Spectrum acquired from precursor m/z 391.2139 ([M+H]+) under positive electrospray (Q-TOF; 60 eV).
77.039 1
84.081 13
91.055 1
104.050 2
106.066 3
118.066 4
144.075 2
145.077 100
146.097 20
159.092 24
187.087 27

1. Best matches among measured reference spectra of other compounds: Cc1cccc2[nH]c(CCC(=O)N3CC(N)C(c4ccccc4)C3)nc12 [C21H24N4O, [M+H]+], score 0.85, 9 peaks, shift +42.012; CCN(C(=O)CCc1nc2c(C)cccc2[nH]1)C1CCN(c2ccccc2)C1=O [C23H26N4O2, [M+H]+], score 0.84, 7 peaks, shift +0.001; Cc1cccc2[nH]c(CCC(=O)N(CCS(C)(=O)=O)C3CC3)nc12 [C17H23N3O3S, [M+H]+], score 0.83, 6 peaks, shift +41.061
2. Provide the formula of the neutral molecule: C23H26N4O2
3. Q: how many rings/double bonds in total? 13
4. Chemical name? N-methyl-3-(4-methyl-1H-1,3-benzodiazol-2-yl)-N-(2-oxo-1-phenylpiperidin-3-yl)propanamide
5. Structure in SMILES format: Cc1cccc2[nH]c(CCC(=O)N(C)C3CCCN(c4ccccc4)C3=O)nc12
